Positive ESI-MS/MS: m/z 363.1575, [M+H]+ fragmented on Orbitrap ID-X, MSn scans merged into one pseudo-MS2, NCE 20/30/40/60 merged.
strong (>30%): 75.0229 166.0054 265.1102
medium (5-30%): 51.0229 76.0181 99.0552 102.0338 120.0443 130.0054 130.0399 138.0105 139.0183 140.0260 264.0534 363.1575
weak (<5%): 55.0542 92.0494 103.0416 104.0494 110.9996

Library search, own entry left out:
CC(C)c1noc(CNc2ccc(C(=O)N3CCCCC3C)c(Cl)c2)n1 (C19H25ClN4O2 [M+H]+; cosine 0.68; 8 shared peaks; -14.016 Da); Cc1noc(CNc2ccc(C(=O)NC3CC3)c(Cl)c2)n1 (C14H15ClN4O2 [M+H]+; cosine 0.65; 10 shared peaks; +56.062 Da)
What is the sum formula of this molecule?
C18H23ClN4O2
Putative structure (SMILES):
CCc1nnc(CNc2ccc(C(=O)N3CCCCC3C)c(Cl)c2)o1
Compound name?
3-chloro-N-[(5-ethyl-1,3,4-oxadiazol-2-yl)methyl]-4-(2-methylpiperidine-1-carbonyl)aniline
